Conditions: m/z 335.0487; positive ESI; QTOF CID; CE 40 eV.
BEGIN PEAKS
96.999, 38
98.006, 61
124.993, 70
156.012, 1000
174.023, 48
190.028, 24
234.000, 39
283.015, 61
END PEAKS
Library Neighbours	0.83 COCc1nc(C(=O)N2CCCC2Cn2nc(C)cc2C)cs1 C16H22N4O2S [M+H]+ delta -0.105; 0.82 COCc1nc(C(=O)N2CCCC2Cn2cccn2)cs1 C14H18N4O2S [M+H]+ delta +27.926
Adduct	[M+H]+
Candidate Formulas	C11H16ClN4O2PS (-1.8 ppm), C13H10F4N2O2S (+4.5 ppm), C15H14N2O3S2 (-9.5 ppm); 113 CHNOPSFCl formulas within 10 ppm
Formula	C13H10F4N2O2S
Fragments	283.015 C12H6F3N2OS+, 156.012 C6H6NO2S+, 124.993 C5H3NOS+
Groups	amide; methoxy; benzene ring; thiazole; trifluoromethyl; aryl fluoride
Smiles	COCc1nc(C(=O)Nc2cc(C(F)(F)F)ccc2F)cs1
